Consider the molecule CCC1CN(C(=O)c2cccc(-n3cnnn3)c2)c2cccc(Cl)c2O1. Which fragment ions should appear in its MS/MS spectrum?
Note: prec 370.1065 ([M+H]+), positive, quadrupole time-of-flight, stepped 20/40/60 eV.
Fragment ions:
strong (>30%): 117.045 145.040
medium (5-30%): 90.034 154.006 170.001 196.053 271.027 298.064 325.075 327.080 342.101 370.108
